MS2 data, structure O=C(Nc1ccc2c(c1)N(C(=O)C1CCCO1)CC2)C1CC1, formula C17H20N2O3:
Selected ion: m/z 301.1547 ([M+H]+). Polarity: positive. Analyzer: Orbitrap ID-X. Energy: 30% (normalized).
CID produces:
# m/z  norm. int. [%]  label
203.1179  100  C12H15N2O+
71.0487  29  C4H7O+
91.0539  9  C7H7+
301.1559  3  C17H21N2O3+
135.0914  3  C8H11N2+
